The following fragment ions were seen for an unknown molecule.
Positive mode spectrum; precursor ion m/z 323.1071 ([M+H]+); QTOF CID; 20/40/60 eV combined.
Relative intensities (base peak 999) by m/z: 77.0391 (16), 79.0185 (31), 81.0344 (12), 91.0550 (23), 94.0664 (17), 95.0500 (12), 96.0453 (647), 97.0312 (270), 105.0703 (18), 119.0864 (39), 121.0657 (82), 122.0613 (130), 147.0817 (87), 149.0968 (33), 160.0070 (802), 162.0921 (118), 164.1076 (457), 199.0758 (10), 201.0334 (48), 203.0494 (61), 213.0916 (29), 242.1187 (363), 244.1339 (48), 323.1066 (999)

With [M+H]+ as the ion type, we get M = 323.1071 - 1.0073 = 322.0998.
There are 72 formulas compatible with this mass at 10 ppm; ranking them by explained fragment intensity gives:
C12H19FN2O5S -0.1 ppm, 100%
C14H16FN4O2P +1.0 ppm, 100%
C12H17ClF2N4O2 -3.1 ppm, 100%
C15H18N2O4S +3.4 ppm, 100%
Tied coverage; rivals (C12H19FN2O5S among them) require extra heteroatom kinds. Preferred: C15H18N2O4S, +3.4 ppm, RDBE 8.
Going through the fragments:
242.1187 C15H16NO2+, loss of H3NO2S
164.1076 C10H14NO+, loss of C5H5NO3S
160.0070 C5H6NO3S+, loss of C10H13NO
122.0613 C7H8NO+, loss of C8H11NO3S
96.0453 C5H6NO+, loss of C10H13NO3S
Annotation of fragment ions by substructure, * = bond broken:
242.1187 *c1ccc(CN2CCOc3ccc(C)cc3C2)o1
164.1076 *N1CCOc2ccc(C)cc2C1
160.0070 *Cc1ccc(S(N)(=O)=O)o1
Hit: 5-[(7-methyl-2,3,4,5-tetrahydro-1,4-benzoxazepin-4-yl)methyl]furan-2-sulfonamide, C15H18N2O4S, o1c(CN2CCOc3ccc(C)cc3C2)ccc1S(N)(=O)=O
